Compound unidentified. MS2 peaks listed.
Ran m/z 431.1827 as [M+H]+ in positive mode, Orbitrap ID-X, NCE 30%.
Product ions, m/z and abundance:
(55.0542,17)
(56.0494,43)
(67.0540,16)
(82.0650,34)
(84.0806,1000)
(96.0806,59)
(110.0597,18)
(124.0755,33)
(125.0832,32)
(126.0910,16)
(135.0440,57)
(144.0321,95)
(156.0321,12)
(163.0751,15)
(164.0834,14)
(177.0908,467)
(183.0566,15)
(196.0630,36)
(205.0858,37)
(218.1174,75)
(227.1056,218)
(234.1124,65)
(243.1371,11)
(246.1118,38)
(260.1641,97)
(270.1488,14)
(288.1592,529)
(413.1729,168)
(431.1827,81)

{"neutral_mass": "430.1772", "precursor_ion": "C22H28ClN4O3+", "fragments": "288.1592 C17H22NO3+, 177.0908 C11H13O2+, 84.0806 C5H10N+", "diagnostic_ions": "84.0806 = tetrahydropyridinium (piperidine type)", "formula": "C22H27ClN4O3", "rdbe": "11", "groups": "amide, aniline nitrogen, benzene ring, piperidine, pyrimidine, aryl chloride", "smiles": "CN(c1ncc(Cl)cn1)C1CCN(C(=O)COc2cccc3c2OC(C)(C)C3)CC1"}
